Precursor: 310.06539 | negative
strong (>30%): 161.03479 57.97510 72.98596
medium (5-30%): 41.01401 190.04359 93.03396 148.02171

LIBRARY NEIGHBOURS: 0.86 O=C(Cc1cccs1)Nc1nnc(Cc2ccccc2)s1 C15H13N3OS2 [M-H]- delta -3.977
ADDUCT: [M-H]-
FORMULA: C16H13N3O2S
PRECURSOR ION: C16H12N3O2S-
FRAGMENTS: 190.04359 C9H8N3S-; 93.03396 C6H5O-
RDBE: 12
GROUPS: amide, phenol, benzene ring
SMILES: O=C(Nc1nnc(Cc2ccccc2)s1)c1ccccc1O
INSTRUMENT: Orbitrap ID-X
COLLISION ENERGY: NCE 60%
